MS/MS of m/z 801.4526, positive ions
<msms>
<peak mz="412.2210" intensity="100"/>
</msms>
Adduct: [2M+Na]+
Neutral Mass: 389.2315
Formula: C21H31N3O4
Precursor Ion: C42H62N6NaO8+
Instrument: Bruker timsTOF Pro 2
Collision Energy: 40 eV
Ccs: 272.5
